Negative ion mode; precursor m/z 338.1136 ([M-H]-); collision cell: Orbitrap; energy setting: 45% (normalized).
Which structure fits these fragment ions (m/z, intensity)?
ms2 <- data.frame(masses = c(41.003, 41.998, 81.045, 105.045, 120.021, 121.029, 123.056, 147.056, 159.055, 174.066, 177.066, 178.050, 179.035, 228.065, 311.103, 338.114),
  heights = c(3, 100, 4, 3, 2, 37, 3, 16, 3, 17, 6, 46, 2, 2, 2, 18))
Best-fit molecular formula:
C18H17N3O4
Identify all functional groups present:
ester; amide; methoxy; benzene ring; furan; pyrazole
What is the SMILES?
COC(=O)c1ccc(C(=O)NCc2ccc(-c3ccnn3C)o2)cc1
